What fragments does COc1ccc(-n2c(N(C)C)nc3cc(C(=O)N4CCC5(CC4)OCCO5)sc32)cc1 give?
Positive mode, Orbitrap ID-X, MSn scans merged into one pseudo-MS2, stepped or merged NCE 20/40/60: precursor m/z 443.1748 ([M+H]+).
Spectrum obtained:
mz,intensity,formula
173.0294,100,
134.0599,96,C8H8NO+
204.0477,93,
189.0242,89,
121.0646,76,
91.0416,63,C6H5N+
443.1749,57,C22H27N4O4S+
55.0178,55,C3H3O+
161.0293,51,
78.0463,49,C6H6+
259.0773,37,
160.0215,37,
